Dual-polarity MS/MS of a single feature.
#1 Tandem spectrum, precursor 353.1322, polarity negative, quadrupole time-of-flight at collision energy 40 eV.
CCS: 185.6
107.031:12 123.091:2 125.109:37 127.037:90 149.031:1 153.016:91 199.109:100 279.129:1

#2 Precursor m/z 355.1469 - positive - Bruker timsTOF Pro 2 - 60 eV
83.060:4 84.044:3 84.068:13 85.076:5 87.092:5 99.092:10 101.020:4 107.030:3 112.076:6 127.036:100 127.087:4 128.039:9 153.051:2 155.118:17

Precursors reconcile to 354.1395 from 353.1322 as [M-H]-, 354.1396 from 355.1469 as [M+H]+.
Which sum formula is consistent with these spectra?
C17H20F2N2O4
Formula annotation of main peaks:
from the [M-H]- precursor, 199.109 C9H15N2O3-, 153.016 C8H3F2O-, 127.037 C7H5F2-, 125.109 C7H13N2-, 107.031 C7H4F-
Tentative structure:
O=C(Cc1cc(F)ccc1F)N1CCN(C2(C(=O)O)CCOC2)CC1
Which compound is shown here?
3-{4-[2-(2,5-difluorophenyl)acetyl]piperazin-1-yl}oxolane-3-carboxylic acid
